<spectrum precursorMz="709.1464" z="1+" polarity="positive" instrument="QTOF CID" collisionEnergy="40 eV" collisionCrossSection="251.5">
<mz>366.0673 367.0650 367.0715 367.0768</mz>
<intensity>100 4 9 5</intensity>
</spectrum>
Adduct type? [2M+Na]+. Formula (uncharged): C14H12F3N3O4. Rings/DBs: 9.
